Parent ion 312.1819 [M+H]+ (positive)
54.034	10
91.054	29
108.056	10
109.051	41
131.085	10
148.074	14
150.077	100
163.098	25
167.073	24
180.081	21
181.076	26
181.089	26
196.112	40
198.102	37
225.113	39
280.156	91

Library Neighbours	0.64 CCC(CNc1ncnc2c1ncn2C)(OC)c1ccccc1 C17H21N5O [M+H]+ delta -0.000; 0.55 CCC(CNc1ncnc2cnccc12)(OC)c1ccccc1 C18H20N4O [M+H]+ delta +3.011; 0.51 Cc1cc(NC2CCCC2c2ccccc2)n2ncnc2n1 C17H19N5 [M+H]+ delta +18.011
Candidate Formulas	C17H21N5O (0.0 ppm), C17H29NS2 (+1.5 ppm), C14H22FN5O2 (-3.6 ppm), C16H25NO5 (+4.3 ppm); 9 CHNOPSFCl formulas within 5 ppm
Formula	C17H21N5O
Neutral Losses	CH4O (methanol) to 280.156
Smiles	c1ccccc1C(CC)(CNc1cc(C)nc2ncnn12)OC
Instrument	Orbitrap ID-X, MSn scans merged into one pseudo-MS2
Collision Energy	stepped or merged NCE 20/30/40/60
